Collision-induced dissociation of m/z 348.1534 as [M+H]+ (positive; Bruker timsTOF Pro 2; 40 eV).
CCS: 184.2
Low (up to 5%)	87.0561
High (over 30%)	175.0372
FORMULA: C15H20F3N3O3
FRAGMENTS: 175.0372 C8H6F3O+
GROUPS: amide; urea; benzene ring; trifluoromethyl
SMILES: CC(C)Oc1ccc(CNC(=O)C(C)NC(N)=O)c(C(F)(F)F)c1
NAME: 2-(carbamoylamino)-N-{[4-(propan-2-yloxy)-2-(trifluoromethyl)phenyl]methyl}propanamide
